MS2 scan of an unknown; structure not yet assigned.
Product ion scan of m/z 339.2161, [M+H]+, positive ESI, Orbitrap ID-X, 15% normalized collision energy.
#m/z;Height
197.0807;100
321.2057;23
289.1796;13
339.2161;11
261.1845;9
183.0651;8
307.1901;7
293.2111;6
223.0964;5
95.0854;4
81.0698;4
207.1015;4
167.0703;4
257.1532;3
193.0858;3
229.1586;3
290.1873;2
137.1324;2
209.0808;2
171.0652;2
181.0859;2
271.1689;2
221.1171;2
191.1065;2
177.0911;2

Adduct [M+H]+ -> M = 339.2161 - 1.0073 = 338.2088 Da
Entry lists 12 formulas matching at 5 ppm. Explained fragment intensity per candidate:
C17H32F2O2S -0.8 ppm, 91%
C14H31ClN4O3 +1.0 ppm, 67%
C19H30O5 -1.5 ppm, 90%
C12H30N6O3S -3.5 ppm, 25%
Rather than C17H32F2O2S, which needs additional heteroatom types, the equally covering C19H30O5 is selected (-1.5 ppm, RDBE 5).
Taking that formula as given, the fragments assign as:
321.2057 C19H29O4+, loss of water (H2O)
307.1901 C18H27O4+, loss of methanol (CH4O)
293.2111 C18H29O3+, loss of CH2O2
289.1796 C18H25O3+, loss of CH6O2
261.1845 C17H25O2+, loss of C2H6O3
223.0964 C12H15O4+, loss of C7H16O
197.0807 C10H13O4+, loss of C9H18O
183.0651 C9H11O4+, loss of C10H20O
95.0854 C7H11+, loss of C12H20O5
Structural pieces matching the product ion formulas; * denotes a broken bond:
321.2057 *CCCCCCCCCCC1=C(C)C(=O)C(OC)=C(OC)C1=O
223.0964 *CCCC1=C(C)C(=O)C(OC)=C(OC)C1=O
197.0807 *CC1=C(C)C(=O)C(OC)=C(OC)C1=O
183.0651 *C1=C(C)C(=O)C(OC)=C(OC)C1=O
What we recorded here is idebenone, with formula C19H30O5 and SMILES COC1=C(OC)C(=O)C(CCCCCCCCCCO)=C(C)C1=O.
To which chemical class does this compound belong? Quinone and hydroquinone lipids
